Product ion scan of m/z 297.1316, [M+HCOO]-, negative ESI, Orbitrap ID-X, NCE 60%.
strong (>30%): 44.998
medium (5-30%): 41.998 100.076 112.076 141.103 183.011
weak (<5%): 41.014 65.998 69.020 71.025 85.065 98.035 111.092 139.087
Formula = C10H16N6O2
Smiles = n1nncn1CC(=O)N1CCNC(=O)C1C(C)C
